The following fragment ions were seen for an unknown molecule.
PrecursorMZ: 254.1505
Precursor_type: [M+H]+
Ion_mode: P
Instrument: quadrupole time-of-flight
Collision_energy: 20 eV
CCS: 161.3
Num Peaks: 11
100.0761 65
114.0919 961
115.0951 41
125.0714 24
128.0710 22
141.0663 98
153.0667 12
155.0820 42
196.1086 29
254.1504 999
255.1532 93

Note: [M+H]+ assumed; M = 254.1505 - 1.0073 = 253.1432 Da.
Only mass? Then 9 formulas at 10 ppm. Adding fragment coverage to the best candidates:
C9H20FN3O4 -2.2 ppm, 74%
C12H19N3O3 +2.3 ppm, 90%
C10H24NO4P -4.2 ppm, 74%
C7H20ClN7O +5.7 ppm, 77%
C10H16FN7 -7.5 ppm, 0%
C12H19N3O3 was retained as the molecular formula: +2.3 ppm, RDBE 5, best fragment agreement.
Breaking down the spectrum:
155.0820 C7H11N2O2+, loss of C5H9NO
141.0663 C6H9N2O2+, loss of C6H11NO
114.0919 C6H12NO+, loss of C6H8N2O2
100.0761 C5H10NO+, loss of C7H10N2O2; methylene-morpholinium
Observed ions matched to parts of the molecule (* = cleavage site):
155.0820 *Cc1cc(=O)n(C)c(=O)n1C
141.0663 *c1cc(=O)n(C)c(=O)n1C
114.0919 *CN1CCOCC1C
100.0761 *N1CCOCC1C
Assigned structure CC1COCCN1Cc1cc(=O)n(C)c(=O)n1C; molecular formula C12H19N3O3.
